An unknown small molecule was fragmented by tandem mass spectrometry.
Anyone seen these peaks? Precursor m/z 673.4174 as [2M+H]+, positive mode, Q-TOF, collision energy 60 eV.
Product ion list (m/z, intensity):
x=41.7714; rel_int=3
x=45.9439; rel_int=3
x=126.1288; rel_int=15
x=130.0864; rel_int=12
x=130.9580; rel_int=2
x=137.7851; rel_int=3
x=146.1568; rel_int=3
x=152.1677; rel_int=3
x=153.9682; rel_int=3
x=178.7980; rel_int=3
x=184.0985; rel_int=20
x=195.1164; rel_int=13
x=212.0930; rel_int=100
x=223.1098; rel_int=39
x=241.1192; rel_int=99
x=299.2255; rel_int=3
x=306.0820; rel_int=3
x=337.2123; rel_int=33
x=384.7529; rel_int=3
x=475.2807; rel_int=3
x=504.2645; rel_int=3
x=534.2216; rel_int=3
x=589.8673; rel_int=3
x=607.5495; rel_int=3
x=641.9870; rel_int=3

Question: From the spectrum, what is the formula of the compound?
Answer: C18H28N2O4
Question: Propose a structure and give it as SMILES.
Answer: O=C(O)C1CCCCN1C(=O)C1CC(=O)N(C2CCCCCC2)C1
